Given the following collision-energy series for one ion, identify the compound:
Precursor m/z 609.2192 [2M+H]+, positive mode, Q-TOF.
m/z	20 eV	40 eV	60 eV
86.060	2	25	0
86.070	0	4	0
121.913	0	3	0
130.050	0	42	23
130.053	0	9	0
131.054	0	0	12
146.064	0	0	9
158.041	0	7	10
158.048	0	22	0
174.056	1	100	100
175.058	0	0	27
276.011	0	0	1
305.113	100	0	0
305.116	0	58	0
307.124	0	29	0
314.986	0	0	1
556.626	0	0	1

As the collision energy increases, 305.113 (C15H17N2O5+) gives way to 174.056 (C10H8NO2+) as the dominant ion.
1. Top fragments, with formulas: 305.113 C15H17N2O5+; 174.056 C10H8NO2+; 158.048 C9H6N2O+; 130.050 C5H8NO3+; 86.060 C4H8NO+
2. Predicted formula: C15H16N2O5
3. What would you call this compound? 4-(5-methoxy-1H-indole-2-carbonyl)morpholine-2-carboxylic acid
4. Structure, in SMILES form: COc1ccc2[nH]c(C(=O)N3CCOC(C(=O)O)C3)cc2c1
